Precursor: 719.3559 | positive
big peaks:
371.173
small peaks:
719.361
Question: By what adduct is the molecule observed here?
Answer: [2M+Na]+
Question: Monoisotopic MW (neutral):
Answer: 348.1838
Question: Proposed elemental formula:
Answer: C22H24N2O2
Question: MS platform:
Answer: Bruker timsTOF Pro 2
Question: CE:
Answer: 20 eV
Question: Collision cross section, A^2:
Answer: 275.0
